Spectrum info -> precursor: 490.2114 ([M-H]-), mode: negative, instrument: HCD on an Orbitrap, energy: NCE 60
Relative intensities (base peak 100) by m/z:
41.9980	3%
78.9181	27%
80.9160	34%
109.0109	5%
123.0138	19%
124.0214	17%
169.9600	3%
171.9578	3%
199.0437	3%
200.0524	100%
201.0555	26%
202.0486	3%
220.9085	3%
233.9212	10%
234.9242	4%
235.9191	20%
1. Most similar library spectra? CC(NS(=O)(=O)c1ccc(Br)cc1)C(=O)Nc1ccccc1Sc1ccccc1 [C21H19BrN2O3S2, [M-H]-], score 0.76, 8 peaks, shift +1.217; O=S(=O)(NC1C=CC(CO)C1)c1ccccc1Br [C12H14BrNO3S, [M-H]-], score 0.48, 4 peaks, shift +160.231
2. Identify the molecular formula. C23H33N5O5S
3. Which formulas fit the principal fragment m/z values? 124.0214 C6H6NS-; 123.0138 C6H5NS-
